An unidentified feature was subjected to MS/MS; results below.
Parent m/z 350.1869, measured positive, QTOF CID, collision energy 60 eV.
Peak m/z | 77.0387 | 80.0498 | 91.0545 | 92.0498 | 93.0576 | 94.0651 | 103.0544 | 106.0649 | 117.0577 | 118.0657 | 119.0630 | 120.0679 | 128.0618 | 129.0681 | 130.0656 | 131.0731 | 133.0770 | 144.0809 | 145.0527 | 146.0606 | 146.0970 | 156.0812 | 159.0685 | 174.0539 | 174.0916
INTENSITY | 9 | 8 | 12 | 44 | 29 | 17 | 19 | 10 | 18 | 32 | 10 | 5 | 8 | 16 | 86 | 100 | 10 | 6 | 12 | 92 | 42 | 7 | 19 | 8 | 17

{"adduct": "[M+H]+", "formula": "C21H23N3O2", "smiles": "CCOc1cccc2[nH]cc(CC(=O)N(Cc3cccnc3)C3CC3)c12"}
